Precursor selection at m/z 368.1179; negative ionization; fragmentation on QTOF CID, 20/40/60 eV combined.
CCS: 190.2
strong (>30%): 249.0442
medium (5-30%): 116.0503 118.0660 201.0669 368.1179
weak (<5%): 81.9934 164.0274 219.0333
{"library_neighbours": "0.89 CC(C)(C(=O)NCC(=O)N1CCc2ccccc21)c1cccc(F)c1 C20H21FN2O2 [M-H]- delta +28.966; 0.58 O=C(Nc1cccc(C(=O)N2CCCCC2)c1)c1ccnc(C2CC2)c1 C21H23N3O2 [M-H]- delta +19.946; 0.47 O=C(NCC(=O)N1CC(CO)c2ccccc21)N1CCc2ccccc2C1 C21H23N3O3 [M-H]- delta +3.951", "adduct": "[M-H]-", "candidate_formulas": "C13H25ClF4NO2P (+1.1 ppm), C10H20F5N5O2S (-1.7 ppm), C20H20ClN3O2 (+2.1 ppm), C14H27NO6S2 (-7.6 ppm); 90 CHNOPSFCl formulas within 10 ppm", "formula": "C20H20ClN3O2", "fragments": "249.0442 C12H10ClN2O2-, 118.0660 C8H8N-, 116.0503 C8H6N-", "smiles": "C1CN(C(=O)CNC(=O)N2CCc3cc(Cl)ccc3C2)c2ccccc21", "name": "6-chloro-N-[2-(2,3-dihydro-1H-indol-1-yl)-2-oxoethyl]-1,2,3,4-tetrahydroisoquinoline-2-carboxamide"}
